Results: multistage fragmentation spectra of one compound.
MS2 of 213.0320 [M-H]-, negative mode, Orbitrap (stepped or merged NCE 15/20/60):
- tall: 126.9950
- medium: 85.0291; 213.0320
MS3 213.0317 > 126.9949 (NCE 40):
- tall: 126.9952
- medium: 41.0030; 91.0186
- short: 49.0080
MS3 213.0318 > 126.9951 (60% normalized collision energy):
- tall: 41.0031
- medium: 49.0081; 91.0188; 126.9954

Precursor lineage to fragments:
C10H10ClO3- -(C4H6O2)-> C6H4ClO-
C10H10ClO3- -(C4H6O2)-> C6H4ClO-
FORMULA: C10H11ClO3
SMILES: CC(C)(Oc1ccc(Cl)cc1)C(=O)O
NAME: clofibric acid
